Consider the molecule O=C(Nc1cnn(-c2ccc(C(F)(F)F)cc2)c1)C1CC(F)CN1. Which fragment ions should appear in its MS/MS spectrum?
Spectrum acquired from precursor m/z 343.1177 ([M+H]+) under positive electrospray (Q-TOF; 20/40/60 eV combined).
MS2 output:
[343.118 0.41 C15H15F4N4O+; 228.075 0.34; 211.049 0.02; 201.064 0.05; 181.058 0.02; 174.054 0.05; 88.057 1.00 C4H7FN+; 68.050 0.22 C4H6N+]
Ion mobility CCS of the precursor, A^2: 189.5
